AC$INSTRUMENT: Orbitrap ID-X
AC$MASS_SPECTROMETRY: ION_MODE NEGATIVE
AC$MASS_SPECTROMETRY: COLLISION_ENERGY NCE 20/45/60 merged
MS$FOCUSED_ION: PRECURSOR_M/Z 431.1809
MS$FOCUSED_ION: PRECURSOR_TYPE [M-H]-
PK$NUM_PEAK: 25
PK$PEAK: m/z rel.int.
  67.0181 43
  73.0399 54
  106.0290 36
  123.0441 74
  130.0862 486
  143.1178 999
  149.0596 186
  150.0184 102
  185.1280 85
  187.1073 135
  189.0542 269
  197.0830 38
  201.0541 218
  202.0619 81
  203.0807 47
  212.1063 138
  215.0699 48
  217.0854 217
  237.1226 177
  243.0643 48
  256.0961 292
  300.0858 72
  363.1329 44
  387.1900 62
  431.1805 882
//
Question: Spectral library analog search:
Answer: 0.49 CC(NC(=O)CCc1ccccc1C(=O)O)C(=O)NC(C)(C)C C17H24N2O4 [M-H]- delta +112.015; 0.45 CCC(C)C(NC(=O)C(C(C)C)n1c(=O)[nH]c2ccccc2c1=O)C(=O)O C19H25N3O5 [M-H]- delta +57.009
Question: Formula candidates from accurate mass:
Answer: C12H30Cl2N10O3 (+0.5 ppm), C19H38Cl2O4S (+3.2 ppm), C22H28N2O7 (-3.4 ppm), C18H33ClN6S2 (-3.4 ppm), C21H29ClN6S (+4.4 ppm); 79 CHNOPSFCl formulas within 5 ppm
Question: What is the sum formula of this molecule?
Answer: C22H28N2O7
Question: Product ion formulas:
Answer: 256.0961 C15H14NO3-, 201.0541 C12H9O3-, 189.0542 C11H9O3-, 143.1178 C7H15N2O-, 130.0862 C6H12NO2-
Question: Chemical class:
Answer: Organic acids and derivatives > Carboxylic acids and derivatives
Question: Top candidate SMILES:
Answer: Cc1c(CCC(=O)NCC(=O)NC(CC(C)C)C(=O)O)c(=O)oc2c(C)c(O)ccc12
Question: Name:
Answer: EiM07-28458
